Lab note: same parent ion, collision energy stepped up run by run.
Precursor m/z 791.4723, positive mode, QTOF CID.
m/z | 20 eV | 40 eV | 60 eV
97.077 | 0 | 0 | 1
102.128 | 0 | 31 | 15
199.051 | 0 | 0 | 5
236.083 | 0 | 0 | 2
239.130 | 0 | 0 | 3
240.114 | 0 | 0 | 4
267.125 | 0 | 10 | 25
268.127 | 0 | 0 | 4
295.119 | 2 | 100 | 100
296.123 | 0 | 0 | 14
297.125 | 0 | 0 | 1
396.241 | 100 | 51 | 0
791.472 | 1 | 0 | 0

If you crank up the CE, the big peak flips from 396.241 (C22H30N5O2+) to 295.119 (C16H15N4O2+).
adduct: [2M+H]+
formula: C22H29N5O2
name: 2-({[3-(1,5-dimethyl-1H-pyrazol-4-yl)-1,2-oxazol-5-yl]methyl}amino)-N-(propan-2-yl)-N-propylbenzamide
smiles: CCCN(C(=O)c1ccccc1NCc1cc(-c2cnn(C)c2C)no1)C(C)C
